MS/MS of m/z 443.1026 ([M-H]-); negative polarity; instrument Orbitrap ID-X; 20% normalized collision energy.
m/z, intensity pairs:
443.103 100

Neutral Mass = 444.1102
Candidate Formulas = C23H17ClN6O2 (-0.6 ppm), C15H19Cl2FN10O (-1.3 ppm), C15H20F4N4O5S (+1.9 ppm), C20H25FO6S2 (+5.0 ppm); 165 CHNOPSFCl formulas within 5 ppm
Formula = C23H17ClN6O2
Rdbe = 18
